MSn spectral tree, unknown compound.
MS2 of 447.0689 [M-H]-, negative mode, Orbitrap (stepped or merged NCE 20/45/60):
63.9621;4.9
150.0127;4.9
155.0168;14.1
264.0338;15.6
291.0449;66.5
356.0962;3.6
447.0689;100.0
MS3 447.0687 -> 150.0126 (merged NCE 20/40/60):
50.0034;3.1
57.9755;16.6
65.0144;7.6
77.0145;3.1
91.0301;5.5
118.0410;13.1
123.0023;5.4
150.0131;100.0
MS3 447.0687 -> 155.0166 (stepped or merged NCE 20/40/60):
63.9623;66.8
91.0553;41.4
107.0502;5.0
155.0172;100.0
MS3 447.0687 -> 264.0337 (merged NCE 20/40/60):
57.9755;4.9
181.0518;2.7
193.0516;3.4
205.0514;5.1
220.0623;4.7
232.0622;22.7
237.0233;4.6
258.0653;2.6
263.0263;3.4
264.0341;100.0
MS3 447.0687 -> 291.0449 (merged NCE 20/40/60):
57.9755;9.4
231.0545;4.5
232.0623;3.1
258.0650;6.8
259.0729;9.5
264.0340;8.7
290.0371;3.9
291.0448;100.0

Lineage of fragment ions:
C21H15N6O2S2- -(C15H11N3O2S)-> C6H4N3S-
C21H15N6O2S2- -(C14H8N6S)-> C7H7O2S-
Give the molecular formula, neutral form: C21H16N6O2S2. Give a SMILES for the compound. Cc1ccc(S(=O)(=O)Nc2nc3ccccc3nc2Nc2ccc3nsnc3c2)cc1.
